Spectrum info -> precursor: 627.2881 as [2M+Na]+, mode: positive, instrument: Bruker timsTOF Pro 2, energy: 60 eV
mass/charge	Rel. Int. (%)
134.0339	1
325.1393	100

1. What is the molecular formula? C14H18N6O2
2. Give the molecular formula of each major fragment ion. 325.1393 C14H18N6NaO2+
3. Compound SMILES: Cn1cnn(CC(=O)N2CCNCC2c2ccncc2)c1=O
